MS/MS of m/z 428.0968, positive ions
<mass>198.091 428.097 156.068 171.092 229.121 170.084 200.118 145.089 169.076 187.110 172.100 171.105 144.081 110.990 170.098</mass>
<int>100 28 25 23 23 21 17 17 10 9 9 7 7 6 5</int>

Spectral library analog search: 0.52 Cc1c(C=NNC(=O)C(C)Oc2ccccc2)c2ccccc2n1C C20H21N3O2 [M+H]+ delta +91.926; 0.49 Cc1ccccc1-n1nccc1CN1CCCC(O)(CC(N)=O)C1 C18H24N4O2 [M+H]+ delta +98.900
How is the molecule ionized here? [M+H]+
What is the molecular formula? C21H22BrN3O2
Elemental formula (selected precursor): C21H23BrN3O2+
Annotate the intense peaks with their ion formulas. 200.118 C12H14N3+; 171.092 C11H11N2+; 170.084 C11H10N2+; 156.068 C10H8N2+; 145.089 C10H11N+
What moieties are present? amide; benzene ring; indole; aryl bromide
Known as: 2-(4-bromo-2,6-dimethylphenoxy)-N'-[(E)-(1,2-dimethyl-1H-indol-3-yl)methylidene]acetohydrazide
Propose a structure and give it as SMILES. Cc1cc(Br)cc(C)c1OCC(=O)NN=Cc1c(C)n(C)c2ccccc12
Instrument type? Orbitrap ID-X
Which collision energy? stepped or merged NCE 20/30/60
